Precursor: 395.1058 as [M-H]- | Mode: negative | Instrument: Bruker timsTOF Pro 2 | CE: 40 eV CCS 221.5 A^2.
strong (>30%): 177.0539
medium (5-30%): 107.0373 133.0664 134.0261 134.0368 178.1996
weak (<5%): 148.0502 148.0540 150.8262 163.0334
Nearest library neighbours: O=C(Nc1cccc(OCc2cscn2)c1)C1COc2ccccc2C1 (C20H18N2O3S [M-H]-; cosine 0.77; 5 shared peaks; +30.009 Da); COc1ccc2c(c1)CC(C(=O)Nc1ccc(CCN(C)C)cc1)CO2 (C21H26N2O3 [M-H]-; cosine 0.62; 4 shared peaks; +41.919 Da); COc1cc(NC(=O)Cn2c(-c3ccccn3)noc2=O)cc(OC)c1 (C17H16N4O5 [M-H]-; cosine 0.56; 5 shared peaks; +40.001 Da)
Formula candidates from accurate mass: C21H20N2O4S (-3.3 ppm), C14H20N8O2S2 (-5.0 ppm), C11H19Cl2FN10O (+6.7 ppm), C17H19F2N4O3P (-8.1 ppm); 188 CHNOPSFCl formulas within 10 ppm
What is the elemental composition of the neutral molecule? C21H20N2O4S
Top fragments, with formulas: 177.0539 C10H9O3-; 134.0368 C8H6O2-; 134.0261 C7H4NO2-
Moieties: amide; methoxy; benzene ring; thiazole
Can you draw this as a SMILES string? COc1ccc2c(c1)OCC(C(=O)Nc1cccc(OCc3cscn3)c1)C2
